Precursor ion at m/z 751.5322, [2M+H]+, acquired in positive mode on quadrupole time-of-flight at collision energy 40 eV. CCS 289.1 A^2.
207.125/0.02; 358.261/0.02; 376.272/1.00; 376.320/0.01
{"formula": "C20H33N5O2", "precursor_ion": "C40H67N10O4+", "smiles": "CC(C)c1nnc2n1CC(NC(=O)N1CC(C)(C)OC3(CCCC3)C1)CC2"}
